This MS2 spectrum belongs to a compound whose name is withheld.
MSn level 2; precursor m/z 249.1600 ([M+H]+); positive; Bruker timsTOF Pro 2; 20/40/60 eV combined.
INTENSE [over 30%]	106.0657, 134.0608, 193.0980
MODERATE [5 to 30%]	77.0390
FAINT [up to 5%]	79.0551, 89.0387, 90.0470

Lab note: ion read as [M+H]+, so M = 249.1600 - 1.0073 = 248.1527 Da.
10 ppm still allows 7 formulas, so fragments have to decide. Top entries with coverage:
C14H20N2O2 +1.0 ppm, 100%
C7H20N8S -1.8 ppm, 29%
C9H21ClN6 +4.4 ppm, 60%
C7H17FN8O +7.2 ppm, 62%
Fragments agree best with C14H20N2O2, which has 6 rings plus double bonds and a +1.0 ppm error.
Reading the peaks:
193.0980 C10H13N2O2+, loss of C4H8
134.0608 C8H8NO+, loss of C6H13NO
106.0657 C7H8N+, loss of C7H13NO2
79.0551 C6H7+, loss of C8H14N2O2
77.0390 C6H5+, loss of C8H16N2O2; phenyl
Product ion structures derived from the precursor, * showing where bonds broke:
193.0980 *OCC(*)NCc1ccc(C(N)=O)cc1
134.0608 *Cc1ccc(C(N)=O)cc1
106.0657 *NCc1ccc(*)cc1
79.0551 *c1ccc(*)cc1
These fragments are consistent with 4-{[(5,5-dimethyloxolan-3-yl)amino]methyl}benzamide, C14H20N2O2 (CC1(C)CC(NCc2ccc(C(N)=O)cc2)CO1).
Stereochemistry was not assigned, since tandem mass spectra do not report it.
